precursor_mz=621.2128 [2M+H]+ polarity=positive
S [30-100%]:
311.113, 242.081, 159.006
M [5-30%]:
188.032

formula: C14H13F3N4O
precursor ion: C28H27F6N8O2+
smiles: C1CC(n2ccnn2)CCN1C(=O)c1ccc(F)c(F)c1F
instrument: Bruker timsTOF Pro 2
collision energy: 20/40/60 eV combined
ccs: 240.1
